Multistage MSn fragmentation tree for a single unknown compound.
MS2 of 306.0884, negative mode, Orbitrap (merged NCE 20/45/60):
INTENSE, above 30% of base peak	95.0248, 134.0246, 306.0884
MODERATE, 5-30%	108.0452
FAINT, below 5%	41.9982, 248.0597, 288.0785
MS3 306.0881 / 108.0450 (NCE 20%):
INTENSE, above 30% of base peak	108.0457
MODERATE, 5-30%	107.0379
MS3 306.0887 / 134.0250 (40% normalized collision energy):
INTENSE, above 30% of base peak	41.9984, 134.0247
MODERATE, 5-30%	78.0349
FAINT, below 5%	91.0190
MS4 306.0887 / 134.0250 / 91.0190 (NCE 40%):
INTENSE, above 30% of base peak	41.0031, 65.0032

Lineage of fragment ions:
C17H12N3O3-, minus C11H6N2O2 gives C6H6NO-
C17H12N3O3-, minus C10H8N2O gives C7H4NO2-, minus CHNO gives C6H3O-
Adduct	[M-H]-
Formula	C17H13N3O3
Smiles	O=C(Nc1ccccc1O)c1cccc(Oc2cnccn2)c1
